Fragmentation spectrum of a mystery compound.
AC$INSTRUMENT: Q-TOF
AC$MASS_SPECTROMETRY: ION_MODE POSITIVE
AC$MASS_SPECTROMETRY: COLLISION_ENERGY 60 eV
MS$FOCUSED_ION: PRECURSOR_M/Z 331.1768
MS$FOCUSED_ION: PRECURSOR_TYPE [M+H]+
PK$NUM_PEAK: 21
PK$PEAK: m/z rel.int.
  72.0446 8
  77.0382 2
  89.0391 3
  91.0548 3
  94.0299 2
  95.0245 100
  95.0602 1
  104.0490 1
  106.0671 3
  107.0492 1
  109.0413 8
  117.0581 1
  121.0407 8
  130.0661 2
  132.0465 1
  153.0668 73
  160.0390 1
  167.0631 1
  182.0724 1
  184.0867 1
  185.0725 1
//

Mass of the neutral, [M+H]+ basis: 331.1768 - 1.0073 = 330.1695 Da
Formula: C17H22N4O3, +1.0 ppm, RDBE 9 (one of 41 candidates at 10 ppm).
My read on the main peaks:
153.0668 C7H9N2O2+, loss of C10H14N2O
121.0407 C6H5N2O+, loss of C11H18N2O2
109.0413 C5H5N2O+, loss of C12H18N2O2
95.0245 C4H3N2O+, loss of C13H20N2O2
72.0446 C3H6NO+, loss of C14H17N3O2
Fragmentation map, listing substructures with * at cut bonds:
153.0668 *C(=O)c1cnn(CCOC)c1
121.0407 *CCn1cc(C(*)=O)cn1
95.0245 *C(=O)c1cnn(*)c1
72.0446 *C(=O)N(C)C
What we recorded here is N-[5-(dimethylcarbamoyl)-2-methylphenyl]-1-(2-methoxyethyl)-1H-pyrazole-4-carboxamide, with formula C17H22N4O3 and SMILES COCCn1cc(C(=O)Nc2cc(C(=O)N(C)C)ccc2C)cn1.
